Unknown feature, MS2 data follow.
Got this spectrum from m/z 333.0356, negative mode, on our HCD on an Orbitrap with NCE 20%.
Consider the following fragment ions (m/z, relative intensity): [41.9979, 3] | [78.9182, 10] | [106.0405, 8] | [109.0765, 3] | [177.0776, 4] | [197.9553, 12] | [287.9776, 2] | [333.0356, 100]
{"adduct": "[M-H]-", "formula": "C14H15BrN4O", "smiles": "CCn1ncc(C=NNC(=O)c2cccc(Br)c2)c1C", "name": "3-bromo-N'-[(1-ethyl-5-methyl-1H-pyrazol-4-yl)methylene]benzohydrazide"}
